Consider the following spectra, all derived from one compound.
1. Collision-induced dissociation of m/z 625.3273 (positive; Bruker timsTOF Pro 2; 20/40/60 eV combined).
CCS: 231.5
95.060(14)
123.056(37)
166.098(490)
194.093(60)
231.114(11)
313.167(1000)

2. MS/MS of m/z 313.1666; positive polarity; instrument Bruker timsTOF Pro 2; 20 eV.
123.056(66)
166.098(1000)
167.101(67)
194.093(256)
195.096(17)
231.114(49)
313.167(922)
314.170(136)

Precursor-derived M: 312.1600 from 625.3273 as [2M+H]+, 312.1593 from 313.1666 as [M+H]+.
{"formula": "C17H20N4O2", "fragments": "from the [2M+H]+ precursor, 313.167 C17H21N4O2+, 194.093 C9H12N3O2+, 166.098 C8H12N3O+, 123.056 C6H7N2O+", "smiles": "c1cn(CC(=O)NC(C)C(=O)N2CCc3ccccc32)c(C)n1", "name": "N-[1-(2,3-dihydro-1H-indol-1-yl)-1-oxopropan-2-yl]-2-(2-methyl-1H-imidazol-1-yl)acetamide"}
